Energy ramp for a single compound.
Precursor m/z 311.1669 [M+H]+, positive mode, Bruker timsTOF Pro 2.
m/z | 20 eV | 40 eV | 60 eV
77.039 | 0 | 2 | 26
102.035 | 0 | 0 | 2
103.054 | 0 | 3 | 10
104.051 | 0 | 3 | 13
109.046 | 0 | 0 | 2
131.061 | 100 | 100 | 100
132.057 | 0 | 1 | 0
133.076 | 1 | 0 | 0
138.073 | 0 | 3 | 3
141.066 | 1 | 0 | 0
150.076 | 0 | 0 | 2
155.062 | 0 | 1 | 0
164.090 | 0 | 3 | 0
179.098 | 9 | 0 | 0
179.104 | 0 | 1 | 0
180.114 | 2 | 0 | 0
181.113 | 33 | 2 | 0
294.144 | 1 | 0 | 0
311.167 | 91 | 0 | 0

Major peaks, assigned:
181.113 C10H14FN2+; 131.061 C8H7N2+; 104.051 C7H6N+; 77.039 C6H5+
Which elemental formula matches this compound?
C18H19FN4
Translate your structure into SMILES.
Fc1cccc(C2CNCCN2Cc2ccc3cn[nH]c3c2)c1
